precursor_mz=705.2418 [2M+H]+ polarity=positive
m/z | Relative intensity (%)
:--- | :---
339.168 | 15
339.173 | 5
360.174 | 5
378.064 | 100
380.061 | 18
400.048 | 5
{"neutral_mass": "352.1169", "formula": "C16H18F2N4OS", "precursor_ion": "C32H37F4N8O2S2+", "instrument": "Bruker timsTOF Pro 2", "collision_energy": "20 eV", "ccs": "243.2"}
